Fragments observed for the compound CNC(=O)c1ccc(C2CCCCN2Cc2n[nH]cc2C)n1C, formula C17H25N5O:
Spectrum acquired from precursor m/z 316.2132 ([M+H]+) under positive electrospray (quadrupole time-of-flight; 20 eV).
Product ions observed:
Product m/z      height         Ion
     95.061        0.05     C5H7N2+
    148.113        0.14    C10H14N+
    164.119        0.11    C9H14N3+
    165.140        0.04   C10H17N2+
    174.092        0.03   C11H12NO+
    178.134        0.18   C10H16N3+
    191.118        0.16  C11H15N2O+
    205.134        1.00  C12H17N2O+
    222.161        0.10  C12H20N3O+
    242.165        0.04   C15H20N3+
    268.144        0.05  C16H18N3O+
    285.171        0.31  C16H21N4O+
    316.213        0.11  C17H26N5O+
Ion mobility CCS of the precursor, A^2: 175.2
